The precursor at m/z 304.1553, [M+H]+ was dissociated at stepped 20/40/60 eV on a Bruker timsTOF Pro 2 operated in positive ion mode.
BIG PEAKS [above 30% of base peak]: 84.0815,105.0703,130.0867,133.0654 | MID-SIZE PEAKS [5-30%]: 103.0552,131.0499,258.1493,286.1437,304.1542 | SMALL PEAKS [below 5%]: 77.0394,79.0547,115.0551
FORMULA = C17H21NO4
SMILES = O=C(O)C1CCCCN1C(=O)CC1CCOc2ccccc21
NAME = 1-[2-(3,4-dihydro-2H-1-benzopyran-4-yl)acetyl]piperidine-2-carboxylic acid
